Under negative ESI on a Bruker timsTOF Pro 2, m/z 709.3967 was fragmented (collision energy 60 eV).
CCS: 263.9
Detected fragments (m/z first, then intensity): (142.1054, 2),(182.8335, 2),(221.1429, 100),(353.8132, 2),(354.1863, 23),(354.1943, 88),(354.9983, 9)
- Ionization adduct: [2M-H]-
- Mass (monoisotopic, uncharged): 355.2008
- Candidate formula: C19H25N5O2
- DBE: 10
- Substructures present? amide, methoxy, pyrrolidine
- Write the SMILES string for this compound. COCc1n[nH]c(C2CN(C(=O)c3[nH]ccc3C3CC3)CC2C2CC2)n1
